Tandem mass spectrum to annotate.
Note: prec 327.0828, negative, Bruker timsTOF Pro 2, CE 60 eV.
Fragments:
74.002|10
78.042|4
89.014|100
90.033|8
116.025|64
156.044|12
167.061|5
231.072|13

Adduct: [M-H]-
So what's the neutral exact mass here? 328.0902
PRECURSOR_FORMULA: C14H14ClF2N4O-
Peak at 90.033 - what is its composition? C6H4N-
Predicted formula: C14H15ClF2N4O
What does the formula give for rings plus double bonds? 8
Resolved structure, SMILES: O=C(NCc1nnc2ccc(Cl)cn12)C1(C(F)F)CCCC1
